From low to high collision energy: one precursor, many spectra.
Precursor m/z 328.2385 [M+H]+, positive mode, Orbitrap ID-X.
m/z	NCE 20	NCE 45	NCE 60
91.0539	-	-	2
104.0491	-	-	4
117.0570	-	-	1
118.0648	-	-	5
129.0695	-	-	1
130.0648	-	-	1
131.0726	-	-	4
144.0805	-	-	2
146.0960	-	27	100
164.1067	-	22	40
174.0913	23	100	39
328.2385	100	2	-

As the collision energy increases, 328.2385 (C20H30N3O+) gives way to 146.0960 (C10H12N+) as the dominant ion.
{"fragments": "174.0913 C11H12NO+, 164.1067 C10H14NO+, 146.0960 C10H12N+", "formula": "C20H29N3O", "smiles": "O=C(c1cccc(N2CCCC2)c1)N1CCCC(C2CCNC2)C1"}
